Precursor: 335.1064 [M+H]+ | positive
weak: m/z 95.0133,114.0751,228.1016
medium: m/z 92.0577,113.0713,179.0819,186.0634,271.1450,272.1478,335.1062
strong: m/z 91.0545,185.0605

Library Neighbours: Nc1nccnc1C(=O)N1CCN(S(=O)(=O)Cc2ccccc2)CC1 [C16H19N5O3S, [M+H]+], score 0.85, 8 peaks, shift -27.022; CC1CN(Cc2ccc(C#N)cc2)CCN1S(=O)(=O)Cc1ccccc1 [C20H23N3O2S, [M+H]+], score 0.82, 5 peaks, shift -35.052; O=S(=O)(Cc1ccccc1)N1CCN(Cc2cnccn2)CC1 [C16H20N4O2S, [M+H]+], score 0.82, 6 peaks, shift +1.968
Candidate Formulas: C16H24ClFS2 (-0.2 ppm), C15H16FN4O2P (-1.1 ppm), C16H18N2O4S (+1.2 ppm); 86 CHNOPSFCl formulas within 10 ppm
Formula: C16H18N2O4S
Fragments: 179.0819 C9H11N2O2+; 113.0713 C5H9N2O+; 91.0545 C7H7+
Groups: amide; sulfonamide; benzene ring; piperazine; furan
Smiles: O=C(c1ccoc1)N1CCN(S(=O)(=O)Cc2ccccc2)CC1
Instrument: Bruker timsTOF Pro 2
Collision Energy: 20 eV
Ccs: 171.0
